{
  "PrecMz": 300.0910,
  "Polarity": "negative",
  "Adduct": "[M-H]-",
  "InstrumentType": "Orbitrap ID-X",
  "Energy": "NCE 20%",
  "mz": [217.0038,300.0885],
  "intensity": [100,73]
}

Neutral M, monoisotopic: 301.0982
Top-ranked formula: C16H16ClN3O
What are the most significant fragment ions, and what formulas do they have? 217.0038 C10H4ClN3O-
Putative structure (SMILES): N#Cc1nc(-c2ccccc2Cl)oc1NC1CCCCC1
